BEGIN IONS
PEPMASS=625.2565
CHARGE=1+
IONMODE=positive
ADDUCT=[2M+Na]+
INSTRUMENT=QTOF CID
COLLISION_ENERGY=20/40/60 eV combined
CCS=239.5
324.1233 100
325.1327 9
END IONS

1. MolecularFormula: C15H16FN5O
2. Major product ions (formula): 324.1233 C15H16FN5NaO+
